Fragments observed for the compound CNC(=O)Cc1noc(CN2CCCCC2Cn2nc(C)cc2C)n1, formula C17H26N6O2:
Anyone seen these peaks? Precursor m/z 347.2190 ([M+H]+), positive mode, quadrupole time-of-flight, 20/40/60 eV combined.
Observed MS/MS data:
m/z 81.070, intensità 2 (C6H9+);
m/z 82.065, intensità 23 (C5H8N+);
m/z 98.097, intensità 3 (C6H12N+);
m/z 110.097, intensità 100 (C7H12N+);
m/z 153.103, intensità 9;
m/z 206.166, intensità 78 (C12H20N3+);
m/z 251.151, intensità 9 (C12H19N4O2+);
m/z 347.220, intensità 31 (C17H27N6O2+)
Ion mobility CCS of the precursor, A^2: 176.5
